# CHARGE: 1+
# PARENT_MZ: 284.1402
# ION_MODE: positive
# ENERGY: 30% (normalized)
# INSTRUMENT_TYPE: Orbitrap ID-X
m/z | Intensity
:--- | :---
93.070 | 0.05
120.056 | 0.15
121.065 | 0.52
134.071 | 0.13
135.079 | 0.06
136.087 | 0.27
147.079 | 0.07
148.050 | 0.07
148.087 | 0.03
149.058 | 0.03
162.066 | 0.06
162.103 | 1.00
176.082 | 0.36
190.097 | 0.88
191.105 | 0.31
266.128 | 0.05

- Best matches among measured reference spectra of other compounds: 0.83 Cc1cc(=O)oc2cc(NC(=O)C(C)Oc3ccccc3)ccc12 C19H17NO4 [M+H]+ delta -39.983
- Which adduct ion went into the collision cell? [M+H]+
- What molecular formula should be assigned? C16H17N3O2
- Identify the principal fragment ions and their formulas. 190.097 C10H12N3O+, 162.103 C9H12N3+, 121.065 C8H9O+
- Degree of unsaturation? 10
- Molecular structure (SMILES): c1ccccc1OC(C)C(=O)Nc1nccnc1C1CC1
